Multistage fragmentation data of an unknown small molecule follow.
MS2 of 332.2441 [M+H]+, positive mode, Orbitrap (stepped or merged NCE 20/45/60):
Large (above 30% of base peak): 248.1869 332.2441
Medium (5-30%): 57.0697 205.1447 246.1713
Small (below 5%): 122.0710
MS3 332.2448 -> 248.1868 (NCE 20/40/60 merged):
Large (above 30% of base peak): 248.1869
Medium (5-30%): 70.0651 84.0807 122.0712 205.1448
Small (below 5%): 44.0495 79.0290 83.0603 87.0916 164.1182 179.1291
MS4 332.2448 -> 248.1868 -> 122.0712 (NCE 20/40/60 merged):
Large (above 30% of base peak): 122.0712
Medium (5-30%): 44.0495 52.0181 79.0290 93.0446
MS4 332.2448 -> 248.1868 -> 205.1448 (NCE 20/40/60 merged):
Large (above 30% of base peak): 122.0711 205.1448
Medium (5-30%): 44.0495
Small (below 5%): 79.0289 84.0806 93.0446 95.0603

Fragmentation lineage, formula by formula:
C18H30N5O+ -(C5H8O)-> C13H22N5+ -(C7H14N2)-> C6H8N3+
C18H30N5O+ -(C5H8O)-> C13H22N5+ -(C2H5N)-> C11H17N4+
FORMULA: C18H29N5O
NAME: 2,2-DIMETHYL-1-{4-[6-(PIPERIDIN-1-YL)PYRIDAZIN-3-YL]PIPERAZIN-1-YL}PROPAN-1-ONE
SMILES: CC(C)(C)C(=O)N1CCN(c2ccc(N3CCCCC3)nn2)CC1
